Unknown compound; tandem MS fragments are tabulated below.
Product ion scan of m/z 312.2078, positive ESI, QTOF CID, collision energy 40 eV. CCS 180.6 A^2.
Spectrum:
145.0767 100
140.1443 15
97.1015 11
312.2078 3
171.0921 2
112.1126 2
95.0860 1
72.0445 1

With [M+H]+ as the ion type, we get M = 312.2078 - 1.0073 = 311.2005.
15 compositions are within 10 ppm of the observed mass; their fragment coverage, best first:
C19H25N3O +2.4 ppm, 100%
C17H30NO2P -2.9 ppm, 100%
C18H30ClNO -3.4 ppm, 99%
C12H22FN9 +7.4 ppm, 99%
C14H31FNO3P -6.5 ppm, 98%
C19H25N3O and C17H30NO2P explain the fragments about equally well. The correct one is C19H25N3O (+2.4 ppm, RDBE 9).
Fragment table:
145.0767 C9H9N2+, loss of C10H17NO
140.1443 C9H18N+, loss of C10H8N2O
97.1015 C7H13+, loss of C12H13N3O
Fragments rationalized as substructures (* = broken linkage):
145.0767 *n1ccnc1-c1ccccc1
97.1015 *C1CCCC(C)C1
So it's C1CCC(C)CC1NC(=O)C(C)n1ccnc1-c1ccccc1, which fits C19H25N3O.
